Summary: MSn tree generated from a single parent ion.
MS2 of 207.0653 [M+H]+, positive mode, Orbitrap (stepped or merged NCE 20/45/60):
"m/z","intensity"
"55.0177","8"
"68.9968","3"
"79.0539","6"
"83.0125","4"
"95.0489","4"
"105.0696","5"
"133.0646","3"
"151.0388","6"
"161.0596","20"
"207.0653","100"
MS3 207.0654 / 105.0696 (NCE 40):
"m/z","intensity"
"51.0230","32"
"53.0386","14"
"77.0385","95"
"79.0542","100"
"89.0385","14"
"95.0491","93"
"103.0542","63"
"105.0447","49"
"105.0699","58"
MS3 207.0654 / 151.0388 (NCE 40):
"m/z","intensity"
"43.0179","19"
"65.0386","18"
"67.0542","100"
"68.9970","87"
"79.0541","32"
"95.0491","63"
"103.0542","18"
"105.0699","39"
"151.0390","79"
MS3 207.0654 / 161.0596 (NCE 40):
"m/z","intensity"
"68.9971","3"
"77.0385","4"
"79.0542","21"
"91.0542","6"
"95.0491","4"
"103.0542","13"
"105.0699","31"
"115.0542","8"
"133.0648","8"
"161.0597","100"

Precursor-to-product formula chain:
C11H11O4+, minus C3H4O gives C8H7O3+
C11H11O4+, minus CH2O2 gives C10H9O2+
Which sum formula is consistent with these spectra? C11H10O4. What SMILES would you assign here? Cc1cc(O)cc2c(=O)oc(CO)cc12.
